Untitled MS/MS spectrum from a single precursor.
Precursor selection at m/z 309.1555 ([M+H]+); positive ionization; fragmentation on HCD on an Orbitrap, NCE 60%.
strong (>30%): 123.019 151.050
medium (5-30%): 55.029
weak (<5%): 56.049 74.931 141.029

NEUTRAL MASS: 308.1485
PRECURSOR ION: C14H21N4O4+
FORMULA: C14H20N4O4
RDBE: 7
SMILES: CCOC(=O)N1CCN(C(=O)c2cnn3c2OCCC3)CC1
